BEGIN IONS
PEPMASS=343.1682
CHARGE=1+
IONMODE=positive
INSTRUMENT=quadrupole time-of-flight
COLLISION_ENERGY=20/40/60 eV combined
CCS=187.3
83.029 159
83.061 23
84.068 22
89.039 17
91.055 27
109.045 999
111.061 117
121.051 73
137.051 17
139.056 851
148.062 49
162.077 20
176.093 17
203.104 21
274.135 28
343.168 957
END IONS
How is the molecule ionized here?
[M+H]+
Calc. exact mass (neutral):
342.1604
Can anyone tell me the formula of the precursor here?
C17H20FN6O+
List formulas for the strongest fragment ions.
148.062 C6H6N5+; 139.056 C8H8FO+; 121.051 C5H5N4+; 111.061 C7H8F+; 109.045 C7H6F+; 83.029 C5H4F+
Interpret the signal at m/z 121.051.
C5H5N4+
Determine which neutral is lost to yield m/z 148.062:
C11H14FNO
Characteristic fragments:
109.045 = fluorobenzyl; 91.055 = benzyl/tropylium
Suggest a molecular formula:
C17H19FN6O
Sum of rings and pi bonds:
11
Annotated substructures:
methoxy, tertiary amine, aniline nitrogen, benzene ring, piperazine, aryl fluoride
Report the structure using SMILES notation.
COc1ccc(F)cc1CN1CCN(c2ccc3nncn3n2)CC1
